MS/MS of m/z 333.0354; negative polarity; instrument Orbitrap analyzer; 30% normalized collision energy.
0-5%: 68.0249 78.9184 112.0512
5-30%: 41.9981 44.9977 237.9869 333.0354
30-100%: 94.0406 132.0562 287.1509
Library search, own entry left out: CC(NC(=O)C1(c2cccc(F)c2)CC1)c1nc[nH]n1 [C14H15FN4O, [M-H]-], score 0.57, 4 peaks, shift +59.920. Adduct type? [M-H]-. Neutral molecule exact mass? 334.0429. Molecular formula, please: C14H15BrN4O. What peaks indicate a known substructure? 41.9981 = cyanate. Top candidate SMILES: CC(NC(=O)C1(c2cccc(Br)c2)CC1)c1ncn[nH]1.
